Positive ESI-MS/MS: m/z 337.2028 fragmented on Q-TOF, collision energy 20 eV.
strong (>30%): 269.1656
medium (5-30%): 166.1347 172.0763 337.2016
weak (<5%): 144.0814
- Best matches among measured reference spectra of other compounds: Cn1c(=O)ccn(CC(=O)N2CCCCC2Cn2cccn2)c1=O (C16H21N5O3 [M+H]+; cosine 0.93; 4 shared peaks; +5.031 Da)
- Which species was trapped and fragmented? [M+H]+
- Possible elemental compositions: C20H24N4O (+1.5 ppm), C12H25F5N4O (+2.0 ppm), C20H32S2 (+2.9 ppm), C13H29N4O4P (+8.6 ppm), C20H29FOS (+9.5 ppm); 26 CHNOPSFCl formulas within 10 ppm
- Formula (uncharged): C20H24N4O
- Which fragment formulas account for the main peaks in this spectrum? 269.1656 C17H21N2O+; 172.0763 C11H10NO+; 166.1347 C9H16N3+
- What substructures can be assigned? amide; benzene ring; indole; piperidine; pyrazole
- Elucidated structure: c1cnn(CC2CCCCN2C(=O)Cc2c[nH]c3cc(C)ccc23)c1
- Common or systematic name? 2-(6-methyl-1H-indol-3-yl)-1-{2-[(1H-pyrazol-1-yl)methyl]piperidin-1-yl}ethan-1-one
